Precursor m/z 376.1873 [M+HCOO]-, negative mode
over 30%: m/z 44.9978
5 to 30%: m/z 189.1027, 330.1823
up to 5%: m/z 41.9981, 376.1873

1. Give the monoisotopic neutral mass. 331.1896
2. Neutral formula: C18H25N3O3
3. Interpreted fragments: 330.1823 C18H24N3O3-; 189.1027 C11H13N2O-
4. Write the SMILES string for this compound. O=C1CC(c2ccccc2)N(C(=O)NC2CCC(O)CC2)CCN1
5. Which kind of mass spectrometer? Orbitrap ID-X
6. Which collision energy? merged NCE 15/20/60
